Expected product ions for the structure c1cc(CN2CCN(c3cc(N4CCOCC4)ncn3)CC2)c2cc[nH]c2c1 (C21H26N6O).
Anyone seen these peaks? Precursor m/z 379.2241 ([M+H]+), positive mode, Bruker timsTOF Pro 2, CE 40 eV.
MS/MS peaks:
M/Z	rel. int.	annotation
130.066	100	C9H8N+
250.167	42	C12H20N5O+
207.126	11	C10H15N4O+
379.224	8	C21H27N6O+
